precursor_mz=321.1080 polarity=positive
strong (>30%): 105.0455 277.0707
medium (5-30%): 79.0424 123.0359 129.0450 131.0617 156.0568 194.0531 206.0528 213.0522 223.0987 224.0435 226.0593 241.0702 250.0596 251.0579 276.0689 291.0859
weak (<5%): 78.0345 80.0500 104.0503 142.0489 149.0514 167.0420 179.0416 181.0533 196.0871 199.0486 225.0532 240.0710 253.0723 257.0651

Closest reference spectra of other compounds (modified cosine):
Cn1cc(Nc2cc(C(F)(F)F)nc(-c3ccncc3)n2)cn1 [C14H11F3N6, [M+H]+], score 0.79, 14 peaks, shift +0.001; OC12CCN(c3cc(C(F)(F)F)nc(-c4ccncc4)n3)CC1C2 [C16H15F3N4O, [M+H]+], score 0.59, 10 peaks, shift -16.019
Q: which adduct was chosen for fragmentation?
[M+H]+
Which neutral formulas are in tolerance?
C12H20ClF3O4 (+1.6 ppm), C14H11F3N6 (+3.1 ppm), C8H14ClFN10O (-5.4 ppm); 71 CHNOPSFCl formulas within 10 ppm
Formula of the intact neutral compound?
C14H11F3N6
Please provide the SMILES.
Cc1n[nH]cc1Nc1cc(C(F)(F)F)nc(-c2ccncc2)n1
What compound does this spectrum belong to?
N-(3-methyl-1H-pyrazol-4-yl)-2-(pyridin-4-yl)-6-(trifluoromethyl)pyrimidin-4-amine
Instrument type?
Bruker timsTOF Pro 2
CE:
60 eV
Collision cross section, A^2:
179.1
